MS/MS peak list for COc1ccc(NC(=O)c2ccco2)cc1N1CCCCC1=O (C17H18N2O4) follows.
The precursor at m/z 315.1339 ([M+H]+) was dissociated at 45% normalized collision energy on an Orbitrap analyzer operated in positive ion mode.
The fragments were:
peak_list = [(160.0754,1.00,"C10H10NO+"),(297.1234,0.83,"C17H17N2O3+"),(135.0913,0.80,"C8H11N2+"),(133.0757,0.62,"C8H9N2+"),(259.1078,0.38,"C14H15N2O3+"),(219.1130,0.34,"C12H15N2O2+"),(95.0124,0.27,"C5H3O2+"),(229.0612,0.20,"C12H9N2O3+"),(175.0865,0.17,"C10H11N2O+"),(189.0786,0.17,"C11H11NO2+"),(230.0685,0.17,"C12H10N2O3+"),(271.1072,0.16,"C15H15N2O3+"),(188.0937,0.16,"C11H12N2O+"),(203.0811,0.15,"C11H11N2O2+"),(253.0970,0.15,"C15H13N2O2+"),(204.1012,0.13,"C12H14NO2+"),(247.1081,0.13,"C13H15N2O3+")]
